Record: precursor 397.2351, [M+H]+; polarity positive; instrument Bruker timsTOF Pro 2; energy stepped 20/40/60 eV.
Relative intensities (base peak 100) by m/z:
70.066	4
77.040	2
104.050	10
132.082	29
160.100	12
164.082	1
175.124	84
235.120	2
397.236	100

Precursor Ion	C21H29N6O2+
Formula	C21H28N6O2
Rdbe	11
Smiles	Cn1cc(N2CCC(NC(=O)CCN3CCN(c4ccccc4)CC3)C2=O)cn1
Name	N-[1-(1-methyl-1H-pyrazol-4-yl)-2-oxopyrrolidin-3-yl]-3-(4-phenylpiperazin-1-yl)propanamide
